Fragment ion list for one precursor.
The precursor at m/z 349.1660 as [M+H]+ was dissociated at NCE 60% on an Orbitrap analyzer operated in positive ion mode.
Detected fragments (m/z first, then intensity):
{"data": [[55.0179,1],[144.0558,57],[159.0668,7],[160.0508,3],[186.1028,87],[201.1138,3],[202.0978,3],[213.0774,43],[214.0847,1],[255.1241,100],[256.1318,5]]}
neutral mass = 348.1586
precursor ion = C20H21N4O2+
fragments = 255.1241 C14H15N4O+; 213.0774 C11H9N4O+; 159.0668 C8H7N4+
formula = C20H20N4O2
rdbe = 13
groups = benzene ring; imidazole
smiles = CCCn1cnc2ccc(-c3noc(C(C)Oc4ccccc4)n3)cc21
name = 6-[5-(1-PHENOXYETHYL)-1,2,4-OXADIAZOL-3-YL]-1-PROPYL-1H-1,3-BENZODIAZOLE
